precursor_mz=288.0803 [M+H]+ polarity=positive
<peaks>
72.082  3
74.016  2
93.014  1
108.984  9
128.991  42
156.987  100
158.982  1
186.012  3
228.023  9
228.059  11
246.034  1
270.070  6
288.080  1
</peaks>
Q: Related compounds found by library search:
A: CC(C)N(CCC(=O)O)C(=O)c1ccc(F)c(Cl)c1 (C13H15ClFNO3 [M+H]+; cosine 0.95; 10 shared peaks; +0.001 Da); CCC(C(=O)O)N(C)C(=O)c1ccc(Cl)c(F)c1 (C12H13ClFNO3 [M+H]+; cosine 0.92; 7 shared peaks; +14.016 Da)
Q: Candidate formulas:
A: C14H10F5N (-1.1 ppm), C22H9N (-1.7 ppm), C13H15ClFNO3 (+2.0 ppm), C8H19Cl2N5S (-2.8 ppm), C12H12F3N3S (+9.1 ppm); 41 CHNOPSFCl formulas within 10 ppm
Q: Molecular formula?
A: C13H15ClFNO3
Q: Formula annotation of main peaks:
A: 270.070 C13H14ClFNO2+; 228.059 C11H12ClFNO+; 228.023 C10H8ClFNO2+; 186.012 C8H6ClFNO+; 156.987 C7H3ClFO+; 128.991 C6H3ClF+; 108.984 C6H2Cl+
Q: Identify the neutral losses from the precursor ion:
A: H2O (water) to 270.070; C2H4O2 (acetic acid) to 228.059
Q: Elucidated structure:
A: CC(C)N(CCC(=O)O)C(=O)c1ccc(Cl)c(F)c1
Q: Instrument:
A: Bruker timsTOF Pro 2
Q: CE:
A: stepped 20/40/60 eV
Q: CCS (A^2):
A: 163.0
